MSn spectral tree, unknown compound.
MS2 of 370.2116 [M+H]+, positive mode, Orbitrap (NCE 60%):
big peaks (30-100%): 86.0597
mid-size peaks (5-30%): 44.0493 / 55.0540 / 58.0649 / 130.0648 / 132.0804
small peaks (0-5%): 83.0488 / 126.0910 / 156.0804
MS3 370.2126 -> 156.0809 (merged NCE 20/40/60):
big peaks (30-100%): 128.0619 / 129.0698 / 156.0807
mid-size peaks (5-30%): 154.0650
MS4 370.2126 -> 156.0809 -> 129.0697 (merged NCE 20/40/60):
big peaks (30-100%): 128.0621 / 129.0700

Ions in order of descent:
C21H28N3O3+ -(C10H18N2O3)-> C11H10N+ -(CHN)-> C10H9+
Q: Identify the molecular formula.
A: C21H27N3O3
Q: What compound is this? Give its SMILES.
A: CC(NC(=O)C1CCC1)C(=O)N1CCOCC1Cc1c[nH]c2ccccc12
